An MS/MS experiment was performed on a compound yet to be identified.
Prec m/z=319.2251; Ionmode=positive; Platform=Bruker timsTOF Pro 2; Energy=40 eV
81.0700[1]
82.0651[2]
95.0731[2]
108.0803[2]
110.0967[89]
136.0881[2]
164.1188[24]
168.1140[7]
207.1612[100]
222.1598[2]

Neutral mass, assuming [M+H]+: 319.2251 - 1.0073 = 318.2178 Da.
14 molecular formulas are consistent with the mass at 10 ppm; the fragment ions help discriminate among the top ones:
C13H27FN6O2 -0.4 ppm, 99%
C14H31N4O2P -2.0 ppm, 89%
C16H26N6O +3.2 ppm, 100%
Fragment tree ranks C16H26N6O first (+3.2 ppm, RDBE 7).
Subformula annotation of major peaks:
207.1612 C11H19N4+, loss of C5H8N2O
168.1140 C8H14N3O+, loss of C8H13N3
164.1188 C9H14N3+, loss of C7H13N3O
110.0967 C7H12N+, loss of C9H15N5O
Q: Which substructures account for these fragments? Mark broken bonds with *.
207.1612 *CN1CCCC(Cn2nc(C)nc2C)C1
110.0967 *CC1CCCN(C*)C1
Final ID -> C(C)(C)c1nnc(CN2CCCC(Cn3nc(C)nc3C)C2)o1 | C16H26N6O
